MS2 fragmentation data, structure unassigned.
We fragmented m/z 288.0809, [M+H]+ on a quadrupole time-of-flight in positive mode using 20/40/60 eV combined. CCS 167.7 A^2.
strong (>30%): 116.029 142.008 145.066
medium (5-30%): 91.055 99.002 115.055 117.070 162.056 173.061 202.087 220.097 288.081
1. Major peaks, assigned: 145.066 C10H9O+, 142.008 C4H4N3OS+, 116.029 C3H6N3S+
2. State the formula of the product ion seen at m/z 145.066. C10H9O+
3. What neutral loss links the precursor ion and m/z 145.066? C4H5N3OS
4. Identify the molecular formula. C14H13N3O2S
5. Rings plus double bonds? 10
6. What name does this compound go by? N-(5-methyl-1,3,4-thiadiazol-2-yl)-2-(5-methyl-1-benzofuran-3-yl)acetamide
7. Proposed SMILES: Cc1ccc2occ(CC(=O)Nc3nnc(C)s3)c2c1
